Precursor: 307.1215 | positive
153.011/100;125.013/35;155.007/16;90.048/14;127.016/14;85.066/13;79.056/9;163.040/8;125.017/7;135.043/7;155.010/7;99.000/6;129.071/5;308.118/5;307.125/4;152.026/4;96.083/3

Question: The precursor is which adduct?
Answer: [M+H]+
Question: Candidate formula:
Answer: C16H19ClN2O2
Question: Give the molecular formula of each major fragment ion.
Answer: 153.011 C8H6ClO+, 152.026 C8H7ClN+, 125.017 C7H6Cl+, 90.048 C7H6+, 85.066 C5H9O+
Question: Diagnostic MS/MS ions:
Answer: 125.017 = chlorobenzyl
Question: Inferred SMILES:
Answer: Cc1ccc(C(=O)N(CCC#N)C2CCOCC2)cc1Cl
Question: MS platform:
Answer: Bruker timsTOF Pro 2
Question: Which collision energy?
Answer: stepped 20/40/60 eV
Question: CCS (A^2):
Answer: 171.1
